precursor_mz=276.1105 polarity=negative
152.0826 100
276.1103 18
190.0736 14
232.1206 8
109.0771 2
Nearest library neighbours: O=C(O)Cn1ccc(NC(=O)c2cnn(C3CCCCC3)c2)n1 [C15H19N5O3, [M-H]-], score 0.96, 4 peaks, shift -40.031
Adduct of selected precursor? [M-H]-
Deduce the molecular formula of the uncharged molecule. C12H15N5O3
Substructure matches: carboxylic acid; amide; pyrazole
Identified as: 2-{3-[1-(propan-2-yl)-1H-pyrazole-3-amido]-1H-pyrazol-1-yl}acetic acid
Propose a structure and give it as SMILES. CC(C)n1ccc(C(=O)Nc2ccn(CC(=O)O)n2)n1
Instrument: Bruker timsTOF Pro 2
Energy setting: 20 eV
Collision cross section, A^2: 179.5
